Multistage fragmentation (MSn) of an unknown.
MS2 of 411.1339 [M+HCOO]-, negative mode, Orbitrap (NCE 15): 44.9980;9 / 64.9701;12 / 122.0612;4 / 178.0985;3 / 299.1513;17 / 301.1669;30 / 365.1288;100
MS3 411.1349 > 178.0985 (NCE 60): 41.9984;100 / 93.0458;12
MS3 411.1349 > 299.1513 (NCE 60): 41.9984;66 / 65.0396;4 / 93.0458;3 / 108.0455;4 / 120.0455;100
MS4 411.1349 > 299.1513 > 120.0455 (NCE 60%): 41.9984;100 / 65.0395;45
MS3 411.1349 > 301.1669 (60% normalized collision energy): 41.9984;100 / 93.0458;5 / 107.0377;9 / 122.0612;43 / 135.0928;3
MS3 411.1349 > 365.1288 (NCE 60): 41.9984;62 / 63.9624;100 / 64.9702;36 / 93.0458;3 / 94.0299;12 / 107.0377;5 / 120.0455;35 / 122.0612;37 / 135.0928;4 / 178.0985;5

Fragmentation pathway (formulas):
C17H23N4O6S- -(C8H11NO5S)-> C9H12N3O-
C17H23N4O6S- -(CH4O4S)-> C16H19N4O2- -(C9H13N3O)-> C7H6NO-
C17H23N4O6S- -(CH2O4S)-> C16H21N4O2-
C17H23N4O6S- -(CH2O2)-> C16H21N4O4S-
Q: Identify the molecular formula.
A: C16H22N4O4S
Q: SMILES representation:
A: CC(C)Nc1ccc(C(=O)N2CC3(C2)C(C(N)=O)CCS3(=O)=O)cn1
